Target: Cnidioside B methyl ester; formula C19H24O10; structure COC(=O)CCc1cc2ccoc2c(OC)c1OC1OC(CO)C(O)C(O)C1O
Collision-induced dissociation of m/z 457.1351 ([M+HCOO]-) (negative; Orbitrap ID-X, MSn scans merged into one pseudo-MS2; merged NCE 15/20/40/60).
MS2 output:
41.003:2 44.998:100 121.029:3 174.032:17 175.040:3 197.045:3 201.019:9 202.027:18 217.050:79 234.052:12 249.076:20 413.142:2 457.133:6
